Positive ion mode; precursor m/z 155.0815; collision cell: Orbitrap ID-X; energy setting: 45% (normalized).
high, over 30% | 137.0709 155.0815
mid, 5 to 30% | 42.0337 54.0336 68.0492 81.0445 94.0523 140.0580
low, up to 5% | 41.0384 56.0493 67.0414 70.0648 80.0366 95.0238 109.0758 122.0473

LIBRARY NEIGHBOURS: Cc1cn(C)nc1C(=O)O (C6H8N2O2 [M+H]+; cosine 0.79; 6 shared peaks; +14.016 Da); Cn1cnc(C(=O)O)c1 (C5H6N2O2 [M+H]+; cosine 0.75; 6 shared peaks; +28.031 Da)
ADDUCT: [M+H]+
CANDIDATE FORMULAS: C7H10N2O2 (0.0 ppm)
FORMULA: C7H10N2O2
RDBE: 4
SMILES: CCc1cc(C(=O)O)nn1C
